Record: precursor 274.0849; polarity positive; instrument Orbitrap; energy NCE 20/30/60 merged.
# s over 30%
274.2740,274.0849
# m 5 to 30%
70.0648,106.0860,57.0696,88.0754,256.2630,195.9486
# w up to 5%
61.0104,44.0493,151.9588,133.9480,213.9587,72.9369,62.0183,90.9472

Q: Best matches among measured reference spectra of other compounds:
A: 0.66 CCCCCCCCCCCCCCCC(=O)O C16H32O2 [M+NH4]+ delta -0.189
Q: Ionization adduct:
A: [M+Na]+
Q: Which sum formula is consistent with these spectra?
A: C13H14FNO3
Q: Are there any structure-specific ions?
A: 57.0696 = butyl cation
Q: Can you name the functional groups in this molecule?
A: carboxylic acid, amide, benzene ring, piperidine, aryl fluoride
Q: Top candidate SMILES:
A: O=C(O)C1CCCN(C(=O)c2ccc(F)cc2)C1
